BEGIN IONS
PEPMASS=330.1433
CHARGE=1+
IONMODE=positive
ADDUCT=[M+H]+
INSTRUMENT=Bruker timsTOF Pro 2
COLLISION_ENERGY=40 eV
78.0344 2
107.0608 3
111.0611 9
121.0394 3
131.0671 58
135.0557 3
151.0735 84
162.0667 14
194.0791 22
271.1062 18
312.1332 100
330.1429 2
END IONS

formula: C15H18F3N3O2
smiles: C1(NC(=O)c2ccc(C(=O)NC)nc2)CCC(C(F)(F)F)CC1
